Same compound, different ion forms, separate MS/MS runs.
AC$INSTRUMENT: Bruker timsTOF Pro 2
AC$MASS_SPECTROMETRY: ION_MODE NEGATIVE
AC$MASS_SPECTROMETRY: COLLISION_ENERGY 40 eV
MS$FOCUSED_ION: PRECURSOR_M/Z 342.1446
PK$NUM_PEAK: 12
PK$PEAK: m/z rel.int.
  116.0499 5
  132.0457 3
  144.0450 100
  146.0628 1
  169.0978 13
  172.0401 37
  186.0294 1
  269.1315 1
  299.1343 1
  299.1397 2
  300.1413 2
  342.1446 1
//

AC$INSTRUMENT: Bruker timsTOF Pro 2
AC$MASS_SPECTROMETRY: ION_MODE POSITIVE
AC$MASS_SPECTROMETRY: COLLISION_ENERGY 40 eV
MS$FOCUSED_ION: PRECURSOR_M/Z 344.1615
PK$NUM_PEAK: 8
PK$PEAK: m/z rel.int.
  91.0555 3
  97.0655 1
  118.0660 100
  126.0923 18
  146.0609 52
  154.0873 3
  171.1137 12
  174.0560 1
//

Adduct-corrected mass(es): 343.1519 from 342.1446 as [M-H]-, 343.1542 from 344.1615 as [M+H]+.
1. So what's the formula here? C18H21N3O4
2. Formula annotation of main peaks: from the [M+H]+ precursor, 171.1137 C8H15N2O2+, 146.0609 C9H8NO+, 126.0923 C7H12NO+, 118.0660 C8H8N+, 91.0555 C7H7+
3. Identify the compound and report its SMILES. NC(=O)C12CCOCC1CN(C(=O)CN1C(=O)Cc3ccccc31)C2
